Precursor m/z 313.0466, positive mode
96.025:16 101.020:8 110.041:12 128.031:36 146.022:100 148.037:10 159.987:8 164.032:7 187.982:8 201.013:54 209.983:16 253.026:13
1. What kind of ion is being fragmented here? [M+H]+
2. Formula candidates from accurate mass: C10H11F3N2O4S (+0.5 ppm), C11H15F2O4PS (-1.1 ppm), C18H13ClOS (+5.6 ppm), C10H12ClF3N4S (-9.6 ppm); 92 CHNOPSFCl formulas within 10 ppm
3. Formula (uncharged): C10H11F3N2O4S
4. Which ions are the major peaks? 253.026 C8H8F3N2O2S+, 209.983 C6H3F3NO2S+, 201.013 C7H6FN2O2S+, 148.037 C6H5F3N+, 146.022 C6H3F3N+
5. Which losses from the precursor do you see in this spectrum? C2H4O2 (acetic acid) to 253.026
6. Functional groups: carboxylic acid, sulfonamide, pyridine, trifluoromethyl
7. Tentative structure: CN(CCC(=O)O)S(=O)(=O)c1cccnc1C(F)(F)F
8. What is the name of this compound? 3-[N-methyl-2-(trifluoromethyl)pyridine-3-sulfonamido]propanoic acid
9. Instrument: Bruker timsTOF Pro 2
10. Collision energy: 40 eV
11. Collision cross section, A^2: 153.0
